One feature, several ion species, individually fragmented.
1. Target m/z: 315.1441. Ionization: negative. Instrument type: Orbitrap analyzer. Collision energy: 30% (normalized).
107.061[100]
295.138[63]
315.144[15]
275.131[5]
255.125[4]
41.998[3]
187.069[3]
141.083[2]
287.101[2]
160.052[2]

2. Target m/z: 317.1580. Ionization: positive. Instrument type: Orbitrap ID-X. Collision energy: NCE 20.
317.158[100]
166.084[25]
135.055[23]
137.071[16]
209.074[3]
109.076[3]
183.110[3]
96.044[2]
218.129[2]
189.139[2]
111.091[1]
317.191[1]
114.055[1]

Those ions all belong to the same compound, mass 316.1514 from 315.1441 as [M-H]-, 316.1507 from 317.1580 as [M+H]+.
1. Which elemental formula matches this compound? C14H19F3N4O
2. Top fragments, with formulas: from the [M-H]- precursor, 295.138 C14H17F2N4O-, 275.131 C14H16FN4O-, 255.125 C14H15N4O-, 107.061 C6H7N2-
3. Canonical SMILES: C(N1CCCC(NC(=O)c2cnc(C)nc2C)C1)C(F)(F)F
